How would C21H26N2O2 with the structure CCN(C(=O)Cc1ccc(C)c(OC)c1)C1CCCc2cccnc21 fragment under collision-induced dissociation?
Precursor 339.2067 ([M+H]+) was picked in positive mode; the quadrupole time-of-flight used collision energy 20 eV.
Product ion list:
132.081 100 C9H10N+
135.081 3 C9H11O+
177.139 34 C11H17N2+
208.134 24 C12H18NO2+
339.207 49 C21H27N2O2+
Ion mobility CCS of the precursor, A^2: 179.0
